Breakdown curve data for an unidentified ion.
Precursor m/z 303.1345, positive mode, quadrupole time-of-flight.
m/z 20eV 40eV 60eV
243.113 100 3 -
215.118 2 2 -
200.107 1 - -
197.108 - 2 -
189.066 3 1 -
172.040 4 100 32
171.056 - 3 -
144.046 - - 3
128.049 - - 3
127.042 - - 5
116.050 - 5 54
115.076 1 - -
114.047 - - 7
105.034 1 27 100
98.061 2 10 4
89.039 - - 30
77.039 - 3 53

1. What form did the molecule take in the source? [M+H]+
2. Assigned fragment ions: 243.113 C14H15N2O2+; 172.040 C10H6NO2+; 116.050 C8H6N+; 77.039 C6H5+
3. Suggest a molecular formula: C16H18N2O4
4. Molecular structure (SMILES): CCC(C)(NC(=O)c1cc(-c2ccccc2)on1)C(=O)OC
5. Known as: methyl 2-methyl-2-[(5-phenyl-1,2-oxazol-3-yl)formamido]butanoate
